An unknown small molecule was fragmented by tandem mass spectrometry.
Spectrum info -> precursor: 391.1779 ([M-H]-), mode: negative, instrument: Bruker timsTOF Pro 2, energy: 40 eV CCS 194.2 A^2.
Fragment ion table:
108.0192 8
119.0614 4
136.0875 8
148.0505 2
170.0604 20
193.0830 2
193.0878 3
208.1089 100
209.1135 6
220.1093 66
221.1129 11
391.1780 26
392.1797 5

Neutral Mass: 392.1848
Formula: C22H24N4O3
Rdbe: 13
Smiles: COCC(=O)Nc1c[nH]nc1C1CCCN(C(=O)c2ccc3ccccc3c2)C1
